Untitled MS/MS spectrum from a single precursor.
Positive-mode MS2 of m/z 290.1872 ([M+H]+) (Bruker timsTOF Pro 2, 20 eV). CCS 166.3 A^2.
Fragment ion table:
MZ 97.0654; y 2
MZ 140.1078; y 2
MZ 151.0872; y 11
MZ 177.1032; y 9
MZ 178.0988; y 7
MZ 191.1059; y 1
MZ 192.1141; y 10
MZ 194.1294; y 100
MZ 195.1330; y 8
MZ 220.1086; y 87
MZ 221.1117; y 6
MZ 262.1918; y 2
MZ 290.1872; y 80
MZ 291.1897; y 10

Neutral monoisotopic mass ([M+H]+): 290.1872 - 1.0073 = 289.1799 Da
Formula: C16H23N3O2, +3.1 ppm, RDBE 7 (one of 10 candidates at 10 ppm).
MS2 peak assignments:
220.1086 C11H14N3O2+, loss of C5H10
194.1294 C10H16N3O+, loss of C6H8O
192.1141 C10H14N3O+, loss of C6H10O
178.0988 C9H12N3O+, loss of C7H12O
177.1032 C10H13N2O+, loss of C6H11NO
151.0872 C8H11N2O+, loss of C8H13NO
Likely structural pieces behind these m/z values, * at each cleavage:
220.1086 *C(=O)N1CCN(c2ccc(OC)cn2)CC1
194.1294 *N1CCN(c2ccc(OC)cn2)CC1
192.1141 *N1CCN(c2ccc(OC)cn2)CC1
178.0988 *Oc1ccc(N2CCN(*)CC2)nc1
ID: COc1ccc(N2CCN(C(=O)C(C)C3CC3)CC2)nc1  FORMULA: C16H23N3O2
